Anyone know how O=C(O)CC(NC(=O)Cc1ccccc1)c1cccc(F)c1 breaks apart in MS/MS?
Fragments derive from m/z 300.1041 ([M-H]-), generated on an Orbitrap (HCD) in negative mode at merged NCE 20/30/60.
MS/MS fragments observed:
over 30%:
182.061 / 121.045
5 to 30%:
300.103 / 41.998 / 101.039
up to 5%:
59.013
